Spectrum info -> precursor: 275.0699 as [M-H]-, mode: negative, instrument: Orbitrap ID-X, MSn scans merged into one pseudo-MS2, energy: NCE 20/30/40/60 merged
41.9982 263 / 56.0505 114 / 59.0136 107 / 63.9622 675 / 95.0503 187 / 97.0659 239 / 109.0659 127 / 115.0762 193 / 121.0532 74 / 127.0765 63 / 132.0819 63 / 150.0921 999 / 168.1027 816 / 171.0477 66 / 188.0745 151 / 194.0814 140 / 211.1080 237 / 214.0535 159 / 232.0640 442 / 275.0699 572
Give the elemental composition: C10H16N2O5S. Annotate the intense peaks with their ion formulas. 232.0640 C9H14NO4S-, 168.1027 C9H14NO2-, 150.0921 C9H12NO-, 63.9622 O2S-, 41.9982 CNO-. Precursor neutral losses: CHNO (isocyanic acid) to 232.0640. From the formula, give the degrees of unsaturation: 4. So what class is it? Organoheterocyclic compounds > Biotin and derivatives. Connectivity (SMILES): C(=O)(O)CCCCC1C2NC(=O)NC2CS1(=O)=O. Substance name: Biotin sulfone.
